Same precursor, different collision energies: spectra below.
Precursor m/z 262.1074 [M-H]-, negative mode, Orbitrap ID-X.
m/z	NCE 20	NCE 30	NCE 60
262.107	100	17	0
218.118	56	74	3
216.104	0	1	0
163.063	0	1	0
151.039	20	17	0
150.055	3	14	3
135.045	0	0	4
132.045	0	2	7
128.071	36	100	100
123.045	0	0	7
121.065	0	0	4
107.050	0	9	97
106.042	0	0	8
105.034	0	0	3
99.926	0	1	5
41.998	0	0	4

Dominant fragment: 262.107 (C14H16NO4-) at low energy, 128.071 (C6H10NO2-) at high energy.
Fragments	218.118 C13H16NO2-; 150.055 C8H8NO2-; 128.071 C6H10NO2-; 107.050 C7H7O-
Formula	C14H17NO4
Smiles	Cc1ccc(O)c(C(=O)N2CCC(C(=O)O)CC2)c1
